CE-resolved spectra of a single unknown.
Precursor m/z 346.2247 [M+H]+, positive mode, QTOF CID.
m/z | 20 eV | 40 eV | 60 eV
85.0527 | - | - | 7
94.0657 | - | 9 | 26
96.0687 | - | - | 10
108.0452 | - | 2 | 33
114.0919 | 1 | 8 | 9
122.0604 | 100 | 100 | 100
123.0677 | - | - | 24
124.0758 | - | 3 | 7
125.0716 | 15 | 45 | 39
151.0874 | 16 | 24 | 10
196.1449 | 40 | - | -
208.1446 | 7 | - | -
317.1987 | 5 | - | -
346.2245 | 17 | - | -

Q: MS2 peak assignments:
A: 196.1449 C10H18N3O+; 151.0874 C8H11N2O+; 125.0716 C6H9N2O+; 122.0604 C7H8NO+; 108.0452 C6H6NO+; 94.0657 C6H8N+
Q: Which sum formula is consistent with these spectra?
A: C18H27N5O2
Q: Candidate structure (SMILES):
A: CCN1CCOC(CNCc2ccc(OC)nc2)C1c1ccnn1C
